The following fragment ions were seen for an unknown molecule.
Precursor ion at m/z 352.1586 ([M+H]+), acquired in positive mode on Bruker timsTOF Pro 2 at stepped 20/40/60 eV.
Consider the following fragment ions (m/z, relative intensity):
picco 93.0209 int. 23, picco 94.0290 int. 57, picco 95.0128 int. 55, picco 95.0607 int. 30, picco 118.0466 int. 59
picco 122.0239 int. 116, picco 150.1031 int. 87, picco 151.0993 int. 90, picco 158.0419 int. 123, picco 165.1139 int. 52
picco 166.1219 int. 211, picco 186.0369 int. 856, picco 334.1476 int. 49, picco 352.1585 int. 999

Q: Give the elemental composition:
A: C16H19F2N5O2
Q: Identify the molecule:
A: 6-(2,2-difluoroethoxy)-N-{[2-(dimethylamino)-6-methylpyrimidin-4-yl]methyl}pyridine-3-carboxamide
Q: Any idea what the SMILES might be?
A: Cc1cc(CNC(=O)c2ccc(OCC(F)F)nc2)nc(N(C)C)n1
